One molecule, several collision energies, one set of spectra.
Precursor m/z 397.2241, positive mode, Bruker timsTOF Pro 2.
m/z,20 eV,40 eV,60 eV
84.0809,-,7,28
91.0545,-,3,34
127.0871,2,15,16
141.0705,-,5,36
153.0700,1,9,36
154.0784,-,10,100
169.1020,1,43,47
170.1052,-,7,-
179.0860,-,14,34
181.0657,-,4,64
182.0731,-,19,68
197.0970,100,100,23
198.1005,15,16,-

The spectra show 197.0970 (C14H13O+) as the strongest signal at low energy, with 154.0784 (C12H10+) taking its place at high energy.
ADDUCT	[M+H]+
FRAGMENTS	197.0970 C14H13O+, 181.0657 C13H9O+, 179.0860 C14H11+, 169.1020 C13H13+, 154.0784 C12H10+, 153.0700 C12H9+, 141.0705 C11H9+, 127.0871 C6H11N2O+
FORMULA	C22H28N4O3
SMILES	CNC(=O)NC1CCN(C(=O)NCc2ccc(C)cc2Oc2ccccc2)CC1
